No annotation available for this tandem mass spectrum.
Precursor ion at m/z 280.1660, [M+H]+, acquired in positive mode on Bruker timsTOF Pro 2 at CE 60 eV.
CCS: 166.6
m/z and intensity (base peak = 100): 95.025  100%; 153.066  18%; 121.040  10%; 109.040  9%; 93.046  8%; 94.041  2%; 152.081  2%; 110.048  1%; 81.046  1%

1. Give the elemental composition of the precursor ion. C14H22N3O3+
2. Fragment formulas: 153.066 C7H9N2O2+; 121.040 C6H5N2O+; 109.040 C5H5N2O+; 95.025 C4H3N2O+; 93.046 C5H5N2+
3. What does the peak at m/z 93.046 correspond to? C5H5N2+
4. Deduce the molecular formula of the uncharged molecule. C14H21N3O3
5. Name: 2-cyclopropyl-4-[1-(2-methoxyethyl)-1H-pyrazole-3-carbonyl]morpholine
6. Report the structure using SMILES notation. C1CN(C(=O)c2ccn(CCOC)n2)CC(C2CC2)O1
